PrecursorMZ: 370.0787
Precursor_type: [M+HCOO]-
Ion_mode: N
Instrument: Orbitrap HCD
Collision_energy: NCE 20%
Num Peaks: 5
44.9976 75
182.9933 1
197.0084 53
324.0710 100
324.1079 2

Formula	C12H15ClF3N3O2
Smiles	Cc1c(Cl)c(C(F)(F)F)nn1CC(=O)NCC1CCCO1
Name	2-[4-chloro-5-methyl-3-(trifluoromethyl)-1H-pyrazol-1-yl]-N-(tetrahydro-2-furanylmethyl)acetamide
